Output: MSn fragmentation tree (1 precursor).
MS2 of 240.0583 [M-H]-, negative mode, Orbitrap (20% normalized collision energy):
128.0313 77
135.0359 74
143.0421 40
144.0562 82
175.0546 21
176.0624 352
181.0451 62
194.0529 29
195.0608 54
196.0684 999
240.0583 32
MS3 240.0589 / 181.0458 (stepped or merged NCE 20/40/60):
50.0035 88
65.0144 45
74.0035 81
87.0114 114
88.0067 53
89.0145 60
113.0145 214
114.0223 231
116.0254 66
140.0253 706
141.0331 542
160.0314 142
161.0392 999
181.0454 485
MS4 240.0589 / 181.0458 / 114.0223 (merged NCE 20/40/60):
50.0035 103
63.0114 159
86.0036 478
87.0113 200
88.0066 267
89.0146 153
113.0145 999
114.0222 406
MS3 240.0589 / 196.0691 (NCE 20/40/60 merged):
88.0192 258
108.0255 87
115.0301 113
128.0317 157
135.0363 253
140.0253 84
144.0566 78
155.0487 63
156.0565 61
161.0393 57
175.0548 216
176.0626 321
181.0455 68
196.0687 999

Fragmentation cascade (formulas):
C10H8F2N3O2-, minus C2H3O2 gives C8H5F2N3-, minus CH3F2N gives C7H2N2-
C10H8F2N3O2-, minus CO2 gives C9H8F2N3-
Anyone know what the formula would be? C10H9F2N3O2
Assigned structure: Cc1nn(CC(=O)O)c2nc(C(F)F)ccc12
